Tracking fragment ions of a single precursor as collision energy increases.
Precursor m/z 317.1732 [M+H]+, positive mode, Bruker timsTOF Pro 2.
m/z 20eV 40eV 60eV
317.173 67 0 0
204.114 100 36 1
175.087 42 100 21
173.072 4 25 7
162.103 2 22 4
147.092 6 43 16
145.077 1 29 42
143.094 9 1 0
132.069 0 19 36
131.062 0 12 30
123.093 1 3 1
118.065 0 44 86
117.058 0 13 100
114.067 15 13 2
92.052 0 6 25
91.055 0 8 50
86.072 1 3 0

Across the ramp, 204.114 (C11H14N3O+) is the base peak at the low end and 117.058 (C8H7N+) at the high end.
Formula	C15H20N6O2
Smiles	CN(C)c1noc(CNC2CC(=O)N(C)C2c2cccnc2)n1
